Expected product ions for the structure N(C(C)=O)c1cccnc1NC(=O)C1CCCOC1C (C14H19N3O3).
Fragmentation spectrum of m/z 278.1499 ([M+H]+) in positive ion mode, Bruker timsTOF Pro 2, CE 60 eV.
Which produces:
66.035(2.3)
79.055(3.3)
83.061(4.7)
93.046(72.5)
99.081(2.4)
110.072(100.0)
133.064(2.1)
134.072(11.2)
136.052(11.5)
CCS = 159.3
